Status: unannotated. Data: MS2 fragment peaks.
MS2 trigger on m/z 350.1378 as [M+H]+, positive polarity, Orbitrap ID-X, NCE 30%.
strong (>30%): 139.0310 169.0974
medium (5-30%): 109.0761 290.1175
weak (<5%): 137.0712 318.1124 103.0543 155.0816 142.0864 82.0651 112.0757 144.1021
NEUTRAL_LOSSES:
CH4O (methanol) to 318.1124
Proposed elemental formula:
C16H20ClN5O2
Detected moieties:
ester, methoxy, aniline nitrogen, benzene ring, piperidine, aryl chloride
Annotation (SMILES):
COC(=O)C1CCN(c2nnnn2CCc2ccc(Cl)cc2)CC1
